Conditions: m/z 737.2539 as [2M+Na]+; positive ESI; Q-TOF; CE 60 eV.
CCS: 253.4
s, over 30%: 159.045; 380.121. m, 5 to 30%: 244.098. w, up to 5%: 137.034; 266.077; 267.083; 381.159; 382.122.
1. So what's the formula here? C18H19N3O5
2. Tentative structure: COCc1nc(C2COCCN2C(=O)c2oc3ccccc3c2C)no1
